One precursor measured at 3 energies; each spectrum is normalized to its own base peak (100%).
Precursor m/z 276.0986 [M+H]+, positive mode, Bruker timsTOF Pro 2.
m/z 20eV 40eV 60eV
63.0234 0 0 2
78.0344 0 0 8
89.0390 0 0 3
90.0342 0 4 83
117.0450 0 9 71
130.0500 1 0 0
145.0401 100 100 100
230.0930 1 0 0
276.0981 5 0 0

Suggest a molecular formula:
C13H13N3O4
Molecular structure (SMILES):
O=C(O)C1CN(C(=O)c2cnn3ccccc23)CCO1
